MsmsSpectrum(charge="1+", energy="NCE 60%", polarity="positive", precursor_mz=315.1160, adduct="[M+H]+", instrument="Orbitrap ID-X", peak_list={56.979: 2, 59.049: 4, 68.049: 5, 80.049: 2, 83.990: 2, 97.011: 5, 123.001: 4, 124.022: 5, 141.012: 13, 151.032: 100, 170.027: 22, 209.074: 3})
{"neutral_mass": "314.1089", "precursor_ion": "C17H19N2O2S+", "fragments": "151.032 C7H7N2S+, 141.012 C5H5N2OS+, 68.049 C4H6N+", "formula": "C17H18N2O2S", "rdbe": "10", "groups": "amide; benzene ring; thiazole", "smiles": "CC1COc2ccccc2CN1C(=O)c1csc(C2CC2)n1"}
